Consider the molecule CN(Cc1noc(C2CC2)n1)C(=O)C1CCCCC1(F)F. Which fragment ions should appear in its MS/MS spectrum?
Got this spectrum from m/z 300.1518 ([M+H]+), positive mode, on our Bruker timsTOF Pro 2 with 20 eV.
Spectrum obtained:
**above 30% of base peak** 154.098 / 280.147 [C14H19FN3O2+] / 300.152 [C14H20F2N3O2+]
**5-30%** 232.127 [C10H16F2N3O+] / 180.078 [C8H10N3O2+] / 147.063 [C7H9F2O+] / 212.121 / 99.061 [C6H8F+]
Ion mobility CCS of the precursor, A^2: 164.6
